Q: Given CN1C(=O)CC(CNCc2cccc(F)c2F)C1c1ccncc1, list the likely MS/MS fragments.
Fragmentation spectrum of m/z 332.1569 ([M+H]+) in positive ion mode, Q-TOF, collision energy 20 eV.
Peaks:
332.1572 100
189.1028 87
177.1028 17
127.0357 12
156.0628 9
301.1152 7
122.0847 5
80.0498 4
